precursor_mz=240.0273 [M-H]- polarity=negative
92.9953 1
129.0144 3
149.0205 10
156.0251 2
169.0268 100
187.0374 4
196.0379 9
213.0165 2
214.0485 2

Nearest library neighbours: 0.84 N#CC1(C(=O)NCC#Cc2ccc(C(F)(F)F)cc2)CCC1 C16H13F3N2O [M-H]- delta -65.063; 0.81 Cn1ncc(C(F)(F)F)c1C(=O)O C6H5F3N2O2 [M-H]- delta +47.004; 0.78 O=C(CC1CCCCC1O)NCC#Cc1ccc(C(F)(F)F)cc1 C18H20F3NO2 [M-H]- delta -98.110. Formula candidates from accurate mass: C9H3N7O2 (-1.0 ppm), C11H6F3NO2 (-2.0 ppm), C7H12ClNO6 (-3.1 ppm), C8H7N3O6 (+4.5 ppm); 11 CHNOPSFCl formulas within 5 ppm. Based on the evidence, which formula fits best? C11H6F3NO2. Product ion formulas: 196.0379 C10H5F3N-. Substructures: carboxylic acid; benzene ring; pyridine; trifluoromethyl. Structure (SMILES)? O=C(O)c1cncc2c(C(F)(F)F)cccc12. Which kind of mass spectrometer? Orbitrap ID-X. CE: 60% (normalized).
